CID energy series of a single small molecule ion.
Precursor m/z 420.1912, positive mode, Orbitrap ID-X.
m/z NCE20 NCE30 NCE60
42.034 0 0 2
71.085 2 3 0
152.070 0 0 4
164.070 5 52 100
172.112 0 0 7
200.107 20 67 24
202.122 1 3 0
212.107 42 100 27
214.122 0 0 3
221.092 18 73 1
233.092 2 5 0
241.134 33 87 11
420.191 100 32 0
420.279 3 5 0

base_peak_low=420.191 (C24H26N3O4+); base_peak_high=164.070 (C9H10NO2+)
{"adduct": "[M+H]+", "fragments": "241.134 C15H17N2O+; 221.092 C11H13N2O3+; 212.107 C14H14NO+; 200.107 C13H14NO+; 164.070 C9H10NO2+", "formula": "C24H25N3O4", "smiles": "Cc1cc(C)c2[nH]c3c(c(=O)c2c1)CN(CC(=O)Nc1ccc2c(c1)OCCO2)CC3"}
